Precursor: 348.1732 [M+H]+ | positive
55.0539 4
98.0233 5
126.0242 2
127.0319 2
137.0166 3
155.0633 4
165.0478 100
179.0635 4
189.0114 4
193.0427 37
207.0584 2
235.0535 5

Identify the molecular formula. C18H25N3O2S. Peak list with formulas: 235.0535 C11H11N2O2S+, 193.0427 C9H9N2OS+, 179.0635 C9H11N2S+, 165.0478 C8H9N2S+, 98.0233 C4H4NO2+. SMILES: CCN1C(=O)C(CC(=O)NC2CCCCCC2)Sc2ncccc21. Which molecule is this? N-CYCLOHEPTYL-2-{1-ETHYL-2-OXO-1H,2H,3H-PYRIDO[2,3-B][1,4]THIAZIN-3-YL}ACETAMIDE. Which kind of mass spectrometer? Orbitrap ID-X. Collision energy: NCE 60.
